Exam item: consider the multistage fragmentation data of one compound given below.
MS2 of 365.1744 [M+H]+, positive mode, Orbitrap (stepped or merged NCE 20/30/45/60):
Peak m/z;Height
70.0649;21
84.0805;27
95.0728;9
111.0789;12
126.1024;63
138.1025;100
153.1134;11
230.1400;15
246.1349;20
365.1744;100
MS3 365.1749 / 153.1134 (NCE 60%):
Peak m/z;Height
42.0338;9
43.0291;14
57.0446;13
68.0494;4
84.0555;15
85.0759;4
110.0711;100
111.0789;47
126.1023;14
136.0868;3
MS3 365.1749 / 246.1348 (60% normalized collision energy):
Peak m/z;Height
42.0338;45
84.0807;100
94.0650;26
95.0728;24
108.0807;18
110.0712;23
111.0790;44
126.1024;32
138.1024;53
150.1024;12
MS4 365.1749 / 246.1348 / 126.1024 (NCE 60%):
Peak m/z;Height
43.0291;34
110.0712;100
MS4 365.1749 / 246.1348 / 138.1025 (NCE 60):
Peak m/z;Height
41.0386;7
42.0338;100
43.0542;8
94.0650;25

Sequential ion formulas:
C16H25N6O2S+, minus C9H12N2O2S gives C7H13N4+
Q: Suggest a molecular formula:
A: C16H24N6O2S
Q: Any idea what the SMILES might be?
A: CC(C)c1nnc(CNc2ccc(S(=O)(=O)N3CCCC3)cn2)n1C
